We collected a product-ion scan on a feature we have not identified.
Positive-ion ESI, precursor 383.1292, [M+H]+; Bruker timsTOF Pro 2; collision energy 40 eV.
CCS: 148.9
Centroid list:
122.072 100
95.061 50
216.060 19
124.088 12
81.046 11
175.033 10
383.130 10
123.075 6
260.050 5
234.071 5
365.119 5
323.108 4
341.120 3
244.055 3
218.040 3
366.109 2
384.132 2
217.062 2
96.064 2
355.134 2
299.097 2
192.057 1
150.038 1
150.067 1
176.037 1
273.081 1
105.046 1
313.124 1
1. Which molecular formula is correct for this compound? C18H18N6O2S
2. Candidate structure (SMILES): CNc1nc(C)cc(C(=O)Nc2nc(-c3ccc(NC(C)=O)cc3)cs2)n1
